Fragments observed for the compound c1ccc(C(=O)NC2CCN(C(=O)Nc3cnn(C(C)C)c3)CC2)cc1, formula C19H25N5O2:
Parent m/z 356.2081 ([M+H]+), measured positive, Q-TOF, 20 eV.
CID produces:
[84.082 2], [105.034 31], [122.061 2], [152.083 5], [205.134 6], [231.114 100], [356.209 23]
